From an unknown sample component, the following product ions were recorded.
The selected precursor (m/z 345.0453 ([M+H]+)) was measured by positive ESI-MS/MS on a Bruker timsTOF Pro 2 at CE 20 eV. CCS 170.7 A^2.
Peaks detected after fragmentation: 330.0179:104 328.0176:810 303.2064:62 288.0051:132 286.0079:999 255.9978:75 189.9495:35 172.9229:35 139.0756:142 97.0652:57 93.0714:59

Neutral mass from [M+H]+: 345.0453 - 1.0073 = 344.0380 Da.
The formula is C13H17BrN2O4 (+2.5 ppm, RDBE 6).
The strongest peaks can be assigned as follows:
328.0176 C13H15BrNO4+, loss of ammonia (H3N)
286.0079 C11H13BrNO3+, loss of C2H5NO
255.9978 C10H11BrNO2+, loss of C3H7NO2
189.9495 C5H5BrNO2+, loss of C8H13NO2
139.0756 C8H11O2+, loss of C5H7BrN2O2
97.0652 C6H9O+, loss of C7H9BrN2O3
93.0714 C7H9+, loss of C6H9BrN2O4
The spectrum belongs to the C13H17BrN2O4 compound NC(=O)CC(NC(=O)c1ccc(Br)o1)C1CCOCC1.
